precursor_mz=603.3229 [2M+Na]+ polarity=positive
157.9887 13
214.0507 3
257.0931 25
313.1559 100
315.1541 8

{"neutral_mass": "290.1664", "formula": "C13H26N2O3S", "precursor_ion": "C26H52N4NaO6S2+", "groups": "sulfone, urea", "smiles": "CC(C1CC1)N(C)C(=O)NCCS(=O)(=O)C(C)(C)C", "name": "1-(1-cyclopropylethyl)-1-methyl-3-[2-(2-methylpropane-2-sulfonyl)ethyl]urea", "instrument": "Bruker timsTOF Pro 2", "collision_energy": "40 eV", "ccs": "238.9"}
